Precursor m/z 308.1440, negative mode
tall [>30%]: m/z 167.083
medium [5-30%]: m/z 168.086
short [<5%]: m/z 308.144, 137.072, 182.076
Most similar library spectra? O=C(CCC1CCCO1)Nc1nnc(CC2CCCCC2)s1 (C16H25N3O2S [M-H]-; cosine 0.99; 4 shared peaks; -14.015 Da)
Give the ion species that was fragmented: [M-H]-
Calc. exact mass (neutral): 309.1511
So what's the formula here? C15H23N3O2S
Translate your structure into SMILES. O=C(CCC1CCCO1)Nc1nnc(C2CCCCC2)s1
MS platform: Bruker timsTOF Pro 2
CE: 40 eV
CCS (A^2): 183.6
